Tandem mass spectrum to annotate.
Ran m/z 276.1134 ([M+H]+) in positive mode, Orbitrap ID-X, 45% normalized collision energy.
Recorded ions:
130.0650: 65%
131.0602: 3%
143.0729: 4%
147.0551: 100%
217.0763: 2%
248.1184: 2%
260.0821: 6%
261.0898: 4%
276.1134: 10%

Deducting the [M+H]+ adduct from the precursor gives 276.1134 - 1.0073 = 275.1061 Da.
At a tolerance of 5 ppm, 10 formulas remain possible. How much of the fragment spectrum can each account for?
C9H15ClFN7 -0.1 ppm, 7%
C17H13N3O +1.0 ppm, 100%
C7H11F2N9O +2.4 ppm, 100%
C14H14FN3O2 -3.2 ppm, 93%
Parsimony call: C17H13N3O (+1.0 ppm, RDBE 13) beats C7H11F2N9O, which covers the fragments equally but needs more heteroatom kinds.
Sub-formulas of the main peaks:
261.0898 C16H11N3O+, loss of a methyl radical (CH3)
260.0821 C16H10N3O+, loss of CH4
147.0551 C8H7N2O+, loss of C9H7N
143.0729 C10H9N+, loss of C7H5N2O
130.0650 C9H8N+, loss of C8H6N2O; indolylmethyl (quinolinium)
Compound: c1ccc2c(C=C3C(=O)Nc4cccnc43)cn(C)c2c1; Formula: C17H13N3O
